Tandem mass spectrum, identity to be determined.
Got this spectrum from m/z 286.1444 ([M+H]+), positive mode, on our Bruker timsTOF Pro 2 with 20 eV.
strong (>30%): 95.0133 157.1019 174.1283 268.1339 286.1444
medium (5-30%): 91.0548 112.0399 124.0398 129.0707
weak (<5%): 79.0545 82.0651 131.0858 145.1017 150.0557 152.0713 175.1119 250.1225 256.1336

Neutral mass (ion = [M+H]+): 286.1444 - 1.0073 = 285.1371 Da.
Searched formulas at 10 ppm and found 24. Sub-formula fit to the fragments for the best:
C14H20FNO4 -1.8 ppm, 83%
C17H19NO3 +2.2 ppm, 99%
C12H20ClN5O +5.2 ppm, 76%
C11H20N5O2P +5.8 ppm, 100%
C10H16FN7O2 +7.6 ppm, 99%
Coverage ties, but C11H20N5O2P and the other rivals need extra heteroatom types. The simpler C17H19NO3 is right (+2.2 ppm; RDBE 9).
Explained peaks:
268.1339 C17H18NO2+, loss of water (H2O)
174.1283 C12H16N+, loss of C5H4O3
157.1019 C12H13+, loss of C5H7NO3
124.0398 C6H6NO2+, loss of C11H14O
112.0399 C5H6NO2+, loss of C12H14O
95.0133 C5H3O2+, loss of C12H17NO
91.0548 C7H7+, loss of C10H13NO3; benzyl/tropylium
Parts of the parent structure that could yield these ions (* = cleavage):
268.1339 *CC1(Cc2ccccc2)CCCN1C(=O)c1ccoc1
174.1283 *CC1(Cc2ccccc2)CCCN1*
124.0398 *CN(*)C(=O)c1ccoc1
112.0399 *N(*)C(=O)c1ccoc1
In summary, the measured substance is C1CN(C(=O)c2ccoc2)C(CO)(Cc2ccccc2)C1, of composition C17H19NO3.
